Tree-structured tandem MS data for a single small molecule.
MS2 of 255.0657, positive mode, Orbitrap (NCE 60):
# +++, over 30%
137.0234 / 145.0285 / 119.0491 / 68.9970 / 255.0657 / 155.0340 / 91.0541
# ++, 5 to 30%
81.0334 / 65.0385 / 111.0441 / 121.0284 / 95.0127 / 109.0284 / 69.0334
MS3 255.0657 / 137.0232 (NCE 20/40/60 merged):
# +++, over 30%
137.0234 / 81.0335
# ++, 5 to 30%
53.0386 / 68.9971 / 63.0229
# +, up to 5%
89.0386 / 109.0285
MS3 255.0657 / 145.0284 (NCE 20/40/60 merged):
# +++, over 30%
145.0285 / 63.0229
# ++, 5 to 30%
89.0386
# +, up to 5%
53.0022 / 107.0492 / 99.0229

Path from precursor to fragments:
C15H11O4+, minus C6H6O2 gives C9H5O2+
State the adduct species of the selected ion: [M+H]+. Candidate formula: C15H10O4. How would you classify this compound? Phenylpropanoids and polyketides > Flavonoids > Flavones. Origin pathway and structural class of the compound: Shikimates and Phenylpropanoids / Flavonoids. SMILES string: O=c1cc(-c2ccc(O)cc2)oc2cc(O)ccc12. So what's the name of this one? 7,4'-Dihydroxyflavone. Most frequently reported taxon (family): Fabaceae.
